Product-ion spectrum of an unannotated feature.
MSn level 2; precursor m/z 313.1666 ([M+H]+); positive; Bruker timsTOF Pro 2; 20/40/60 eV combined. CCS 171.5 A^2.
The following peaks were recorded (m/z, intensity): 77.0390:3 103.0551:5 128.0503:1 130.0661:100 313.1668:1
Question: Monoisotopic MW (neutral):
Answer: 312.1586
Question: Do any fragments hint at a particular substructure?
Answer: 77.0390 = phenyl
Question: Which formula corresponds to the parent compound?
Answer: C17H20N4O2
Question: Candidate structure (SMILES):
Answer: Cc1noc(C2CCC(CNCc3cccc4[nH]ccc34)O2)n1
